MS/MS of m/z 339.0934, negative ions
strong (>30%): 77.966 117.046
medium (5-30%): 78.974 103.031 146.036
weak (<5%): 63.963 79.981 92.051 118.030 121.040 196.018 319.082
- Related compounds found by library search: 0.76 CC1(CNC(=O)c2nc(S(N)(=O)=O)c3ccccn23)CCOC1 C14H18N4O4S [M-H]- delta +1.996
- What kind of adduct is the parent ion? [M-H]-
- Elemental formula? C14H17FN4O3S
- Major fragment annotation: 117.046 C7H5N2-, 78.974 HNO2S-, 77.966 NO2S-
- Title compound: 3-(4-fluoro-4-methylpiperidine-1-carbonyl)imidazo[1,5-a]pyridine-1-sulfonamide
- Structure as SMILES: CC1(F)CCN(C(=O)c2nc(S(N)(=O)=O)c3ccccn23)CC1
- MS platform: Bruker timsTOF Pro 2
- Which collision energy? 60 eV
- CCS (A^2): 181.6
